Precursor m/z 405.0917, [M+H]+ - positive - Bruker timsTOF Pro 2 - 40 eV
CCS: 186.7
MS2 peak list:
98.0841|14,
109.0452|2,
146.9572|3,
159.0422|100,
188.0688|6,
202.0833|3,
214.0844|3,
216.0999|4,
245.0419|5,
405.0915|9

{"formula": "C17H19F3N2O2S2", "groups": "tertiary amine; sulfonamide; benzene ring; thiophene; trifluoromethyl", "smiles": "C1CN(Cc2ccc(C(F)(F)F)cc2)CCCN1S(=O)(=O)c1cccs1", "name": "1-(thiophene-2-sulfonyl)-4-{[4-(trifluoromethyl)phenyl]methyl}-1,4-diazepane"}
